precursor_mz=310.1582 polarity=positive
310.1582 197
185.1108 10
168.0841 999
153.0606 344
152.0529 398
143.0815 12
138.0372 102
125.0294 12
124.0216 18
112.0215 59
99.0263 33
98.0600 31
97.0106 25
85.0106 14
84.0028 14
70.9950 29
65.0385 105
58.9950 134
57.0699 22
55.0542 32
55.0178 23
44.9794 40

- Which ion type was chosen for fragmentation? [M+H]+
- Deduce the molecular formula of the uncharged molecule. C15H23N3O2S
- Which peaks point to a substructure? 57.0699 = butyl cation
- Identify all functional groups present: amide; lactam; thiazole
- Which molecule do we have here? (2R)-N-[1-(4-tert-butyl-1,3-thiazol-2-yl)ethyl]-6-oxopiperidine-2-carboxamide
- What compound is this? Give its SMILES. CC(C)(C)c1csc(C(C)NC(=O)C2CCCC(=O)N2)n1
- MS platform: Orbitrap ID-X, MSn scans merged into one pseudo-MS2
- Energy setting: merged NCE 20/30/40/60
